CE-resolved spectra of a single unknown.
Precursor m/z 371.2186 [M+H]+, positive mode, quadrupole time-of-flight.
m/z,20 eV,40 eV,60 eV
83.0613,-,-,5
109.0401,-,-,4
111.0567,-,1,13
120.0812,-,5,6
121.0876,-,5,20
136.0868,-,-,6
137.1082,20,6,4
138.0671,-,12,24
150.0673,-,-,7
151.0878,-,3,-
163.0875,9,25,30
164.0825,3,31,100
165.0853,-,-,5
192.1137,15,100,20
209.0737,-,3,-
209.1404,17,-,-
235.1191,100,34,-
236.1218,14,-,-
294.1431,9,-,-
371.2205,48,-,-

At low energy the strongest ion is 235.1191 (C11H15N4O2+), but at high energy 164.0825 (C8H10N3O+) outgrows it.
Peak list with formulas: 235.1191 C11H15N4O2+, 209.1404 C10H17N4O+, 192.1137 C10H14N3O+, 164.0825 C8H10N3O+, 163.0875 C9H11N2O+, 138.0671 C6H8N3O+, 137.1082 C8H13N2+, 121.0876 C8H11N+. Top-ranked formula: C19H26N6O2. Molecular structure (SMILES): Cc1cc(CNC(=O)NC2CCCN(c3nccn(C)c3=O)C2)cc(C)n1.
